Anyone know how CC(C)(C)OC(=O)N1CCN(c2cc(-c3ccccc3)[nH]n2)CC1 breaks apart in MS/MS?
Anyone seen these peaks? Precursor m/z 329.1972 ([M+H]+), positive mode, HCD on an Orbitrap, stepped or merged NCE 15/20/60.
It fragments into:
No.                 mz                  Relative intensity
1                   57.0697             9
2                   70.0649             2
3                   145.0759            2
4                   160.0869            3
5                   172.0869            2
6                   184.0871            2
7                   186.1026            72
8                   227.1296            4
9                   229.1451            100
10                  273.1351            76
